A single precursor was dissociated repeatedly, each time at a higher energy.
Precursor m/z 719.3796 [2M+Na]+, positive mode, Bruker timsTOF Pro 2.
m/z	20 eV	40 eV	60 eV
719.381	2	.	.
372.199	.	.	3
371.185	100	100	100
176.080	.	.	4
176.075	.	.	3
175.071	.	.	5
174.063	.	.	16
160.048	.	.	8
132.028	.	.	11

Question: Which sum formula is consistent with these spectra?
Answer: C21H24N4O
Question: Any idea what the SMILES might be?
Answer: n1(C)cnc(C(=O)N(CC)C(c2cccnc2)c2cc(C)cc(C)c2)c1
